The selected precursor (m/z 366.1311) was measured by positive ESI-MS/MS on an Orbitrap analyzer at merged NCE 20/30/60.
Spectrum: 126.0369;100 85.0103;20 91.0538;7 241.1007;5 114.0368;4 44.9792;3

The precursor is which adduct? [M+H]+. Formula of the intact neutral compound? C17H23N3O2S2. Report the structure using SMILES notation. Cc1nc(C)c(CN(C)C2CN(S(=O)(=O)Cc3ccccc3)C2)s1.
